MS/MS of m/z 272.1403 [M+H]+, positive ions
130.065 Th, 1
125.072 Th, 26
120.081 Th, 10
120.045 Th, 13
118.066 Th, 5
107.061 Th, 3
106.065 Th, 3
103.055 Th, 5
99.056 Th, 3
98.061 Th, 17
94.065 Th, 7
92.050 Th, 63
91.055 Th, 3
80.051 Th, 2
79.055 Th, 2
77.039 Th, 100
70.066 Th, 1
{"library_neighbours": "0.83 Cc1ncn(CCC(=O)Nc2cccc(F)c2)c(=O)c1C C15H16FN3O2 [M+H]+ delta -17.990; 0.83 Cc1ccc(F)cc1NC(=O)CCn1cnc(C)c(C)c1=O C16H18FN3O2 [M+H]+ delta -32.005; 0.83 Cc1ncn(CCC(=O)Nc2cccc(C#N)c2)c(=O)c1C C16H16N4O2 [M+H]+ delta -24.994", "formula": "C15H17N3O2", "fragments": "125.072 C6H9N2O+, 92.050 C6H6N+, 77.039 C6H5+", "diagnostic_ions": "77.039 = phenyl", "smiles": "Cc1ncn(CCC(=O)Nc2ccccc2)c(=O)c1C", "instrument": "Bruker timsTOF Pro 2", "collision_energy": "60 eV", "ccs": "166.1"}
